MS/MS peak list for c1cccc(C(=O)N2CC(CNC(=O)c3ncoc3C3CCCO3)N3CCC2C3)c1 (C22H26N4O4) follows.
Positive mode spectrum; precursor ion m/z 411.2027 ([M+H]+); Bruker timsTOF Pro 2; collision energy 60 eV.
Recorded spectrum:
S (over 30%):
77.038 105.034
M (5 to 30%):
83.060 96.008 108.081 120.045 138.055 166.050
W (up to 5%):
70.065 82.065 92.049 93.034 110.060 148.039
